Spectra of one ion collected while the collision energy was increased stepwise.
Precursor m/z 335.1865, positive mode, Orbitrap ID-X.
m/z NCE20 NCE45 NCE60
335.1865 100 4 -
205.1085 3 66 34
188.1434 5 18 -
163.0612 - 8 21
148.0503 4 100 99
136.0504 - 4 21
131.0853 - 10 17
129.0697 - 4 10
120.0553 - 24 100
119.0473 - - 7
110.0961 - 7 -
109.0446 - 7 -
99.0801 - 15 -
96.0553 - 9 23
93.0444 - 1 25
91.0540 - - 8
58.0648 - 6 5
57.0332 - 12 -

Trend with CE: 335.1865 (C20H23N4O+) dominant early, 120.0553 (C6H6N3+) dominant late.
Precursor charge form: [M+H]+. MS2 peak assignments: 205.1085 C10H13N4O+, 188.1434 C13H18N+, 163.0612 C7H7N4O+, 148.0503 C7H6N3O+, 131.0853 C10H11+, 120.0553 C6H6N3+. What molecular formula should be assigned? C20H22N4O. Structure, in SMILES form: CCCN(C(=O)c1ccc2nncn2c1)C1CCc2ccccc2C1.
